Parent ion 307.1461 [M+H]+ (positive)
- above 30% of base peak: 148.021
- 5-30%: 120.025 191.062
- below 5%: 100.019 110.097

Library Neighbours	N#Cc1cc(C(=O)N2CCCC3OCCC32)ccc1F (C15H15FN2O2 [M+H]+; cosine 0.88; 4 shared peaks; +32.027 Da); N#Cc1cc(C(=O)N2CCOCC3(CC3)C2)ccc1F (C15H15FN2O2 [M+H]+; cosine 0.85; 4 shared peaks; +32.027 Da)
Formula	C16H19FN2O3
Smiles	C(CN(C(=O)c1ccc(F)c(C#N)c1)C1CCOC1C)OC
Instrument	Bruker timsTOF Pro 2
Collision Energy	40 eV
Ccs	170.8
